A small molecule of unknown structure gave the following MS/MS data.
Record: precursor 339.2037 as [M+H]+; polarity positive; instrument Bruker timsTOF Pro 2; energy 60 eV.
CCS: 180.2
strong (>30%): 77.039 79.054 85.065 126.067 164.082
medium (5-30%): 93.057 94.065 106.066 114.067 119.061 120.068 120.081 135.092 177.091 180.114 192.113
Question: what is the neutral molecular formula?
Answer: C16H26N4O4
Question: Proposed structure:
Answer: COC1(C(=O)NCC2CC(c3nn(C)c(=O)n3C)CC2O)CCC1
